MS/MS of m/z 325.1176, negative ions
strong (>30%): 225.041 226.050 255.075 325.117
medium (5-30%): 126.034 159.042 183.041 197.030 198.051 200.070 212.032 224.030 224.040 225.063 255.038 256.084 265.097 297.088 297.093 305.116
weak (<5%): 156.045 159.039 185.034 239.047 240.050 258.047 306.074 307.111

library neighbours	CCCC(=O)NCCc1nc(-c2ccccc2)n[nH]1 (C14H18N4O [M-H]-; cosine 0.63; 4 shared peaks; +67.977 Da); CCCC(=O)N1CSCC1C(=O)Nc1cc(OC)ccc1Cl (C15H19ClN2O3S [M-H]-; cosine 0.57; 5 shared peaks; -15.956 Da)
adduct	[M-H]-
formula	C16H17F3N2O2
fragments	305.116 C16H15F2N2O2-; 297.088 C14H12F3N2O2-; 265.097 C14H12F3N2-; 255.075 C12H10F3N2O-; 226.050 C11H7F3NO-; 225.041 C11H6F3NO-; 200.070 C10H9F3N-; 126.034 C9H4N-
neutral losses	FH (hydrogen fluoride) to 305.116, C2H4 (ethylene) to 297.088
smiles	CC1(O)CCN(C(=O)NCC#Cc2cccc(C(F)(F)F)c2)C1
name	3-hydroxy-3-methyl-N-{3-[3-(trifluoromethyl)phenyl]prop-2-yn-1-yl}pyrrolidine-1-carboxamide
instrument	Bruker timsTOF Pro 2
collision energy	20/40/60 eV combined
ccs	174.6
